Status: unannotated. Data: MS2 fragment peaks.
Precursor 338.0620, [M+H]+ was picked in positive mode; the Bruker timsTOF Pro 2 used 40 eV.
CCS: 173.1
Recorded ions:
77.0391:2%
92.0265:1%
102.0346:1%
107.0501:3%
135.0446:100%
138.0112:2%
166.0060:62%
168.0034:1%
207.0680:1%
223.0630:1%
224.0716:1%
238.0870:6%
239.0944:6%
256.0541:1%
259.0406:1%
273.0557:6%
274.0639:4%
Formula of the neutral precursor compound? C16H16ClNO3S. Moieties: amide, methoxy, benzene ring, aryl chloride. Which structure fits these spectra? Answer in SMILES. c1cc(OC)ccc1C(=O)Nc1ccc(Cl)c(CS(C)=O)c1. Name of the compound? N-[4-chloro-3-(methanesulfinylmethyl)phenyl]-4-methoxybenzamide.
